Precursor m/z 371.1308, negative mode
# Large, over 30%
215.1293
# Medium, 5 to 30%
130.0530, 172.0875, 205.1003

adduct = [M+Cl]-
neutral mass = 336.1620
formula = C16H24N4O2S
smiles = CCCCS(=O)(=O)N1CCN(Cc2nc3ccccc3[nH]2)CC1
instrument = Orbitrap ID-X
collision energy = 60% (normalized)
